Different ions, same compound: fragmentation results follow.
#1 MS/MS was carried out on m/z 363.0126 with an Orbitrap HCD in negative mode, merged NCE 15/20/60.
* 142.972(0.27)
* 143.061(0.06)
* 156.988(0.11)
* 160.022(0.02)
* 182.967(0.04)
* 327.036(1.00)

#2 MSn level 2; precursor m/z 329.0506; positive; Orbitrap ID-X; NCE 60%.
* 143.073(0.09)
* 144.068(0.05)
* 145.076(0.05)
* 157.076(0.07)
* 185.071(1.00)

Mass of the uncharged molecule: 328.0432 from 363.0126 as [M+Cl]-; 328.0433 from 329.0506 as [M+H]+.
Proposed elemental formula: C17H13ClN2OS
Assigned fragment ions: from the [M+Cl]- precursor, 327.036 C17H12ClN2OS-; 182.967 C8H4ClOS-; 156.988 C7H6ClS-; 143.061 C9H7N2-; 142.972 C6H4ClS-
Canonical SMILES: n1cccc2c(NC(=O)CSc3ccc(Cl)cc3)cccc12
Best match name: 2-[(4-chlorophenyl)sulfanyl]-N-(5-quinolinyl)acetamide
